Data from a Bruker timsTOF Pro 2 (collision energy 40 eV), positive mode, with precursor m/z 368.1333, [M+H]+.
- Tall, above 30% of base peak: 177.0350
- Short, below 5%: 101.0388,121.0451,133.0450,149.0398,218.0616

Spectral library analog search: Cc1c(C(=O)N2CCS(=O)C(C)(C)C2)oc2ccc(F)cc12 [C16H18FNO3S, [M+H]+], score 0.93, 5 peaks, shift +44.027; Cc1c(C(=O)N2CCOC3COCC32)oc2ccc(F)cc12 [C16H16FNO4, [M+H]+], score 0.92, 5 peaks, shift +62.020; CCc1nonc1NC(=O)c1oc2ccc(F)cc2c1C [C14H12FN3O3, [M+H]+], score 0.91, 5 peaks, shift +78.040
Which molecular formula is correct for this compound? C18H22FNO4S
Product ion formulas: 177.0350 C10H6FO2+; 121.0451 C8H6F+
Compound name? N-(1,1-dioxo-1lambda6-thiolan-3-yl)-5-fluoro-3-methyl-N-(2-methylpropyl)-1-benzofuran-2-carboxamide
Output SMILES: Cc1c(C(=O)N(CC(C)C)C2CCS(=O)(=O)C2)oc2ccc(F)cc12
